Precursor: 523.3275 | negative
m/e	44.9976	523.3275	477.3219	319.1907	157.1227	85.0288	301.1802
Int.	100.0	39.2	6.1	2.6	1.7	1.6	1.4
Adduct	[M+HCOO]-
Candidate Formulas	C28H46O6 (-0.3 ppm), C22H47N4O5P (+1.9 ppm), C29H47FO2S (+2.5 ppm), C21H43F5N4O2 (-2.8 ppm); 28 CHNOPSFCl formulas within 5 ppm
Formula	C28H46O6
Fragments	477.3219 C28H45O6-
Groups	ketone; alcohol; steroid-type tetracycle
Smiles	CC(C)C(C)CC(O)C(C)(O)C1CCC2(O)C3=CC(=O)C4CC(O)C(O)CC4(C)C3CCC12C
Reported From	Polyporus umbellatus
Instrument	Orbitrap ID-X
Collision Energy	merged NCE 20/30/60
